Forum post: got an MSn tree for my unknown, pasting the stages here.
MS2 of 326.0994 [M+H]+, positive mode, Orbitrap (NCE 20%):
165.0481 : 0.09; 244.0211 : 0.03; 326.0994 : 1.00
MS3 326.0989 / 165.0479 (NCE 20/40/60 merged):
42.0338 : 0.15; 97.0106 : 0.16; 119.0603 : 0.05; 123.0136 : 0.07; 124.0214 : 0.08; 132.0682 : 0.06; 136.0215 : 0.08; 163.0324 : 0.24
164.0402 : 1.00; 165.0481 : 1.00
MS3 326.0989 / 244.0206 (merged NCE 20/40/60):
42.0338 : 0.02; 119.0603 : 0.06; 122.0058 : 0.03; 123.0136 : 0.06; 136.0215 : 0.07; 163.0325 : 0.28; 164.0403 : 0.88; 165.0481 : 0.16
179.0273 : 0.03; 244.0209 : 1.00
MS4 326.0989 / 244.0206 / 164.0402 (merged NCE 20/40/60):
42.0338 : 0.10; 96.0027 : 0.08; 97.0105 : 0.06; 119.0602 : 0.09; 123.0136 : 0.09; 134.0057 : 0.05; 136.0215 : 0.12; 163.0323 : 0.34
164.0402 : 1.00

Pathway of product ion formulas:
C14H20N3O2S2+, minus C6H11NO2S gives C8H9N2S+
C14H20N3O2S2+, minus C6H10 gives C8H10N3O2S2+, minus H2NO2S gives C8H8N2S+
Question: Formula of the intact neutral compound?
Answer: C14H19N3O2S2
Question: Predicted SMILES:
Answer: Cn1nccc1-c1csc(S(=O)(=O)NC2CCCCC2)c1
Question: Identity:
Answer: N-CYCLOHEXYL-4-(1-METHYL-1H-PYRAZOL-5-YL)THIOPHENE-2-SULFONAMIDE
